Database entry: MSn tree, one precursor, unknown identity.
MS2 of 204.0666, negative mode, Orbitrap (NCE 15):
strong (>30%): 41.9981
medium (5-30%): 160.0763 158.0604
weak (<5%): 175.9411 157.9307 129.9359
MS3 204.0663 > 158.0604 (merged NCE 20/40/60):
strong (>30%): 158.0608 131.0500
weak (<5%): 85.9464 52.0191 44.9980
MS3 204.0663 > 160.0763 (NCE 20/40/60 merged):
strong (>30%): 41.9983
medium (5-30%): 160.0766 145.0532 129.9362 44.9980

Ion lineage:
C11H10NO3- -(CH2O2)-> C10H8NO-
C11H10NO3- -(CO2)-> C10H10NO-
Adduct: [M-H]-
Formula: C11H11NO3
Smiles: O=C1CC(C(=O)O)(c2ccccc2)CN1
